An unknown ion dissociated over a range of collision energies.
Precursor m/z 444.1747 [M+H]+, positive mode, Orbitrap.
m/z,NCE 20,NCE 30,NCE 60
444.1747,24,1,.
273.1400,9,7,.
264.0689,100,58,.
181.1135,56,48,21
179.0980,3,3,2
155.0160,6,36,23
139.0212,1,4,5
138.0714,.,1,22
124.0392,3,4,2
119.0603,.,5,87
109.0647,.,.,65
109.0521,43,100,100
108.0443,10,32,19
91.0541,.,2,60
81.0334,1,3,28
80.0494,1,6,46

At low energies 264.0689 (C13H14NO3S+) dominates the spectrum; 109.0521 (C6H7NO+) does so at high energies.
1. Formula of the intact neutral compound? C23H26FN3O3S
2. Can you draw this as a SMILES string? Cc1ccc(S(=O)(=O)NCC(c2ccco2)N2CCN(c3ccccc3F)CC2)cc1
